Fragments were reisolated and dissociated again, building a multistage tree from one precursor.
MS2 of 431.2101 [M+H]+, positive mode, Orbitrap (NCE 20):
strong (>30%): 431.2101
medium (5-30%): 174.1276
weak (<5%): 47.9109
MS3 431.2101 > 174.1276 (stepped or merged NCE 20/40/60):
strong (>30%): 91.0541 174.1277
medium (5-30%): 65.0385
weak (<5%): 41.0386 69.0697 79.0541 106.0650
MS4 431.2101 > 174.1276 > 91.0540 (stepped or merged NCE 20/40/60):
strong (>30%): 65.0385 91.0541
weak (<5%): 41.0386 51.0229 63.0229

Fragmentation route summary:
C22H31N4O3S+ -(C10H15N3O3S)-> C12H16N+ -(C5H9N)-> C7H7+
Based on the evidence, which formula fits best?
C22H30N4O3S
Compound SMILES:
CCN1CCCn2cc(S(=O)(=O)NC3CCN(Cc4ccccc4)CC3)cc2C1=O
Which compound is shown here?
N-(1-BENZYLPIPERIDIN-4-YL)-2-ETHYL-1-OXO-1H,2H,3H,4H,5H-PYRROLO[1,2-A][1,4]DIAZEPINE-8-SULFONAMIDE
